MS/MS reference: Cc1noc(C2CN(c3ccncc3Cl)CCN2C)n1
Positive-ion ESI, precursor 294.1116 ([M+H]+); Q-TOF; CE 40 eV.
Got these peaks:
82.0659=510
83.0632=133
114.0113=144
127.0189=189
129.0218=534
133.0748=148
139.0063=115
141.0219=999
146.0726=243
155.0376=226
159.0794=99
167.0372=218
174.1031=231
182.0504=93
195.0563=104
210.0798=797
Ion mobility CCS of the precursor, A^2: 163.6
